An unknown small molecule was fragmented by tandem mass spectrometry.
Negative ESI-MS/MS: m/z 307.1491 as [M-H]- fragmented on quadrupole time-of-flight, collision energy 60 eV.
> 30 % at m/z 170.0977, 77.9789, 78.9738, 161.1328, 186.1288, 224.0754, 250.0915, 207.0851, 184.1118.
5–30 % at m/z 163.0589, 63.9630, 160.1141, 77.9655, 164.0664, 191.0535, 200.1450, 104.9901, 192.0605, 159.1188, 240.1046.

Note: [M-H]- assumed; M = 307.1491 + 1.0073 = 308.1564 Da.
Candidates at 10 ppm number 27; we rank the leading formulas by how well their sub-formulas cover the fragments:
C16H24N2O2S +1.7 ppm, 99%
C9H21FN8OS +6.7 ppm, 69%
C14H18F2N6 +0.9 ppm, 63%
Assigning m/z 78.9738 as HNO2S- works for C16H24N2O2S; the same peak has no subformula in C9H21FN8OS.
Note: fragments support C16H24N2O2S best. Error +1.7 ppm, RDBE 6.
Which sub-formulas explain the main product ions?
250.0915 C13H16NO2S-, loss of C3H7N
224.0754 C11H14NO2S-, loss of C5H9N
207.0851 C12H15OS-, loss of C4H8N2O
161.1328 C12H17-, loss of C4H6N2O2S
78.9738 HNO2S-, loss of C16H22N
Fragment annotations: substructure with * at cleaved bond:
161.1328 *c1c(C)cc(C(C)(C)C)cc1C
78.9738 *NS(*)(=O)=O
Identified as 4-tert-butyl-N-(1-cyanopropan-2-yl)-2,6-dimethylbenzene-1-sulfonamide (C16H24N2O2S); SMILES: C(C)(CC#N)NS(=O)(=O)c1c(C)cc(C(C)(C)C)cc1C
